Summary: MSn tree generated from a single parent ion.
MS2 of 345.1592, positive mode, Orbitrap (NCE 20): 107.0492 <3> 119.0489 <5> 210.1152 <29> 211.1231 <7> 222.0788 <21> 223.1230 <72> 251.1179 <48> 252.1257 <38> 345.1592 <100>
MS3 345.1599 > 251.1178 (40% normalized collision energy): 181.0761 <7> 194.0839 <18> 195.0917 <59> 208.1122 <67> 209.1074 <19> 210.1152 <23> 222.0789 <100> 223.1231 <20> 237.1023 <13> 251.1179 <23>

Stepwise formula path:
C22H21N2O2+ -(C6H6O)-> C16H15N2O+
1. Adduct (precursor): [M+H]+
2. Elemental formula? C22H20N2O2
3. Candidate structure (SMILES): CCn1c2ccccc2c2cc(NC(=O)COc3ccccc3)ccc21
